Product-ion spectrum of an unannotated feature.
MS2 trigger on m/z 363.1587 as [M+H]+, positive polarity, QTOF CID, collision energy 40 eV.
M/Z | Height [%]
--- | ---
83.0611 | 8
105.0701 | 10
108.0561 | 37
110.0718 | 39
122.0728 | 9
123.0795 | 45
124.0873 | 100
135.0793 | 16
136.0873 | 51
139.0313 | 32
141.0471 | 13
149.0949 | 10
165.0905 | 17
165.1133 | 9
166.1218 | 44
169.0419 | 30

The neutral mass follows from [M+H]+ as 363.1587 - 1.0073 = 362.1514 Da.
Candidates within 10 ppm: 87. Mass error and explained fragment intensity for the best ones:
C13H20F2N6O4 0.0 ppm, 100%
C11H23ClN10S -0.6 ppm, 100%
C18H23ClN4O2 +1.3 ppm, 100%
C17H23N4O3P +1.8 ppm, 100%
C13H24Cl2N8 +3.7 ppm, 100%
The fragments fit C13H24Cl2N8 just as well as C18H23ClN4O2, but the true formula is C18H23ClN4O2 (+1.3 ppm, RDBE 9).
Top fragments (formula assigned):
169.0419 C9H10ClO+, loss of C9H14N4O
139.0313 C8H8Cl+, loss of C10H16N4O2
136.0873 C7H10N3+, loss of C11H14ClNO2
124.0873 C6H10N3+, loss of C12H14ClNO2
123.0795 C8H11O+, loss of C10H13ClN4O
110.0718 C5H8N3+, loss of C13H16ClNO2
108.0561 C5H6N3+, loss of C13H18ClNO2
The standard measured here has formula C18H23ClN4O2 and structure Cn1cc(N2CCN(C(=O)COc3cc(C)c(Cl)c(C)c3)CC2)cn1.
